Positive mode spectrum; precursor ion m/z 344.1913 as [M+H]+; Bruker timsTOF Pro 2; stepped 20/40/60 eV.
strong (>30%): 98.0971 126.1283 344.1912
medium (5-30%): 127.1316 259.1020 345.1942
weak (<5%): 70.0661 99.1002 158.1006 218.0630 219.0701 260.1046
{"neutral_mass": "343.1831", "precursor_ion": "C18H26N5S+", "fragments": "259.1020 C13H15N4S+; 158.1006 C8H16NS+; 126.1283 C8H16N+; 98.0971 C6H12N+", "neutral_losses": "C5H11N (piperidine) to 259.1020", "formula": "C18H25N5S", "rdbe": "9", "groups": "tertiary amine, thioether, pyridine, piperidine", "smiles": "C=CCn1c(SCCCN2CCCCC2)nnc1-c1cccnc1"}
